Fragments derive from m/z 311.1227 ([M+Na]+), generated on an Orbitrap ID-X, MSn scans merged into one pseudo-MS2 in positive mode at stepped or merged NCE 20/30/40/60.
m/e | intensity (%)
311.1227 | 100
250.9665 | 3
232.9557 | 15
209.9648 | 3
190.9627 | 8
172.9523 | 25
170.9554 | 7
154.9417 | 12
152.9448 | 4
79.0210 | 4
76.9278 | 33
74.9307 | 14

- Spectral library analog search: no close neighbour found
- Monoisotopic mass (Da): 288.1335
- Identify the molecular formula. C13H16N6O2
- Functional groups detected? amide; pyrimidine
- Top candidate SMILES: CC(OCC1CC1)C(=O)Nc1ncnn1-c1ncccn1
